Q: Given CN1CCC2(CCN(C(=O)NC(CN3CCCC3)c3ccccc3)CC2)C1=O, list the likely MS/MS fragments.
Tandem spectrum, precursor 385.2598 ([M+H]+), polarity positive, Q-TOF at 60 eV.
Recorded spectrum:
m/z 194.1297 / 6 [C10H16N3O+]; 174.1284 / 100 [C12H16N+]; 172.1128 / 9 [C12H14N+]; 169.1344 / 21 [C9H17N2O+]; 167.1187 / 17 [C9H15N2O+]; 152.1077 / 9 [C9H14NO+]; 132.0813 / 11 [C9H10N+]; 130.0665 / 5 [C9H8N+]; 105.0704 / 22 [C8H9+]; 103.0547 / 5 [C8H7+]; 91.0546 / 9 [C7H7+].
